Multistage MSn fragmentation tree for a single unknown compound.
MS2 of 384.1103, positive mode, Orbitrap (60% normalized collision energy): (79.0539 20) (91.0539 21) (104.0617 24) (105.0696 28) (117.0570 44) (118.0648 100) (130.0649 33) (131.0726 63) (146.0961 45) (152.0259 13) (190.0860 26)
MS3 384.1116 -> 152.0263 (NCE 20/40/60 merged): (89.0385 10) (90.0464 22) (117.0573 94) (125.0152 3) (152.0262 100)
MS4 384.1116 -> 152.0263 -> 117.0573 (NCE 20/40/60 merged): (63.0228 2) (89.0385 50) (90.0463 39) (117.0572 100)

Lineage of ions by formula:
C20H19ClN3O3+ -(C12H12N2O3)-> C8H7ClN+ -(Cl)-> C8H7N+
Question: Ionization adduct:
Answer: [M+H]+
Question: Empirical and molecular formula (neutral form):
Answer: C20H18ClN3O3
Question: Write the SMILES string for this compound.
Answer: CC(NC(=O)c1cc2cc(Cl)ccc2[nH]1)c1cccc(N2CCOC2=O)c1
Question: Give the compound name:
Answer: 5-chloro-N-{1-[3-(2-oxo-1,3-oxazolidin-3-yl)phenyl]ethyl}-1H-indole-2-carboxamide
